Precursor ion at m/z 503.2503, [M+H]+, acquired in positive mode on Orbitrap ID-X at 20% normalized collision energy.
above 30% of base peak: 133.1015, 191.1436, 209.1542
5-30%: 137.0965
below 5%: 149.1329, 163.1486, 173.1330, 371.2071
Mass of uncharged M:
502.2414
What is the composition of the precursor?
C24H39O11+
Main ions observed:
209.1542 C13H21O2+; 191.1436 C13H19O+; 133.1015 C10H13+
What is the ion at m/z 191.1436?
C13H19O+
Anyone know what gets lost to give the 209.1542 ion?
C11H18O9
Provide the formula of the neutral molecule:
C24H38O11
Degree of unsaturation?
6
Classification:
Lipids and lipid-like molecules > Fatty Acyls > Fatty acyl glycosides
Biosynthetic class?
Terpenoids > Apocarotenoids
Substructure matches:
ketone; alcohol; glycoside
Propose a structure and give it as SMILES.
CC1=CC(=O)CC(C)(C)C1C=CC(C)OC1OC(COC2OCC(O)C(O)C2O)C(O)C(O)C1O
So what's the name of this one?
Eriojaposide A
